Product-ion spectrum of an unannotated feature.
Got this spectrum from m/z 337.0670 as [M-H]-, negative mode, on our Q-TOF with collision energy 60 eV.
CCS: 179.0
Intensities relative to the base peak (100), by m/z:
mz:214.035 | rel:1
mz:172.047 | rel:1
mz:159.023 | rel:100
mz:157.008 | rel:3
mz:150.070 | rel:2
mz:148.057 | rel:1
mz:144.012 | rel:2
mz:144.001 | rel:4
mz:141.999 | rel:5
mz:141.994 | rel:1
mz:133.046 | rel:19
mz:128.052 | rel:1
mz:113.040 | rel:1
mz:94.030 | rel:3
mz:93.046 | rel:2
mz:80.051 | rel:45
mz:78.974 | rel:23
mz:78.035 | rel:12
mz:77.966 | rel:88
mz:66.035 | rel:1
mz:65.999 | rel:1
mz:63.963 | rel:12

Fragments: 159.023 C5H7N2O2S-; 133.046 C9H6F-; 78.974 HNO2S-; 78.035 C5H4N-; 77.966 NO2S-
Formula: C15H15FN2O4S
Smiles: Cn1cc(S(=O)(=O)NC2CCc3cc(F)ccc32)cc1C(=O)O
